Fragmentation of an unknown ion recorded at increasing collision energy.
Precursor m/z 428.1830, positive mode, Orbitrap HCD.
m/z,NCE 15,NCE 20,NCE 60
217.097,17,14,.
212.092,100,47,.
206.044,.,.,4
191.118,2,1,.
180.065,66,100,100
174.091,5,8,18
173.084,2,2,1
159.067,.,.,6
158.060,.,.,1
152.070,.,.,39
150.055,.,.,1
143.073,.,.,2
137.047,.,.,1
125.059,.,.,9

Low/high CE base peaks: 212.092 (C10H14NO4+) / 180.065 (C9H10NO3+).
ADDUCT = [M+H]+
FRAGMENTS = 217.097 C12H13N2O2+, 212.092 C10H14NO4+, 180.065 C9H10NO3+, 174.091 C11H12NO+, 152.070 C8H10NO2+
FORMULA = C22H25N3O6
SMILES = COC(=O)c1cc(OC)c(OC)cc1NC(=O)NCCc1c[nH]c2ccc(OC)cc12
